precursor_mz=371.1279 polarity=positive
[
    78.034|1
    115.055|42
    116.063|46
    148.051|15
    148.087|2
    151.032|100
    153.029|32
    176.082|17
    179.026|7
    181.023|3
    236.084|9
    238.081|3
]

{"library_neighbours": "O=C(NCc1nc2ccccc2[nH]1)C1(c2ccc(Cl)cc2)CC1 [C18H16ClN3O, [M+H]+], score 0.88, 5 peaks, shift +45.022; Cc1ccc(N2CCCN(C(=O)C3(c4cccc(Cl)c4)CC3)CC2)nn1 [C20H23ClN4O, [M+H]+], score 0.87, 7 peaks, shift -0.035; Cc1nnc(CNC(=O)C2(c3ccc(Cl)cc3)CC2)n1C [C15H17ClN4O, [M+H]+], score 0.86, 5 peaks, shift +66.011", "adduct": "[M+H]+", "neutral_mass": "370.1197", "formula": "C19H19ClN4O2", "fragments": "236.084 C13H15ClNO+; 179.026 C10H8ClO+; 176.082 C9H10N3O+; 151.032 C9H8Cl+; 148.051 C7H6N3O+; 116.063 C9H8+; 115.055 C9H7+", "smiles": "O=C(NCCCn1nc2ccccn2c1=O)C1(c2cccc(Cl)c2)CC1", "instrument": "Bruker timsTOF Pro 2", "collision_energy": "40 eV", "ccs": "191.6"}
